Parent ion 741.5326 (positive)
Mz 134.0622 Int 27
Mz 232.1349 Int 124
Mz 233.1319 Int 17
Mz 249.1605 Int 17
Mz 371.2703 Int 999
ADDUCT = [2M+H]+
FORMULA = C23H34N2O2
SMILES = CC1CN(C(=O)c2ccc(CNC3CCCCC3C3CC3)cc2)CC(C)O1
INSTRUMENT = Bruker timsTOF Pro 2
COLLISION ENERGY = stepped 20/40/60 eV
CCS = 286.7
